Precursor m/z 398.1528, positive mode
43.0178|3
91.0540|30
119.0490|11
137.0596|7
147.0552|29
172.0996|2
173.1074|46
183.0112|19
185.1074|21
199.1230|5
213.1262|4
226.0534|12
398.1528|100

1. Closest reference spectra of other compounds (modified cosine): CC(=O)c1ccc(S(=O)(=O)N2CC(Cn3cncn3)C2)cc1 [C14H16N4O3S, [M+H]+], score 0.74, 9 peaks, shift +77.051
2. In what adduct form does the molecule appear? [M+H]+
3. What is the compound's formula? C21H23N3O3S
4. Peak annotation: 226.0534 C10H12NO3S+; 199.1230 C13H15N2+; 185.1074 C12H13N2+; 183.0112 C8H7O3S+; 173.1074 C11H13N2+; 119.0490 C8H7O+; 91.0540 C7H7+; 43.0178 C2H3O+
5. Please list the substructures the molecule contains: ketone; sulfonamide; benzene ring; pyrazole
6. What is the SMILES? CC(=O)c1ccc(S(=O)(=O)NCCn2nc(C)c(-c3ccccc3)c2C)cc1
7. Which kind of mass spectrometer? Orbitrap ID-X
8. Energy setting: NCE 20/45/60 merged
